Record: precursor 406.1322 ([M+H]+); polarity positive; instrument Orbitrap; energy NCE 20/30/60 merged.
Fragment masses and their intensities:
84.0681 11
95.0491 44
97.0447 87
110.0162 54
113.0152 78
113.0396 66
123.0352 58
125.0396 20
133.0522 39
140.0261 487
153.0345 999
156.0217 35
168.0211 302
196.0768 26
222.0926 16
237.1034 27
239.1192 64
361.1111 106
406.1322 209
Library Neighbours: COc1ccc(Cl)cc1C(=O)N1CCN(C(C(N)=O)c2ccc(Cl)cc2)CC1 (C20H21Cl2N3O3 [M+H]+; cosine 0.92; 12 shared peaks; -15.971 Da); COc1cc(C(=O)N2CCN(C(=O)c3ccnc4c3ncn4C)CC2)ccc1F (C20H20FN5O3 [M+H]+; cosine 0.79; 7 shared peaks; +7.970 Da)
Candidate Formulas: C11H25FN5O6PS (+0.5 ppm), C20H21ClFN3O3 (-1.5 ppm), C13H17F6N5O3 (+3.4 ppm), C15H24ClF4N3OS (-3.8 ppm), C21H24FNO2S2 (+4.1 ppm); 76 CHNOPSFCl formulas within 5 ppm
Formula: C20H21ClFN3O3
Neutral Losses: CH3NO (formamide (or NH3 + CO)) to 361.1111
Smiles: COc1ccc(F)cc1C(=O)N1CCN(C(C(N)=O)c2ccc(Cl)cc2)CC1
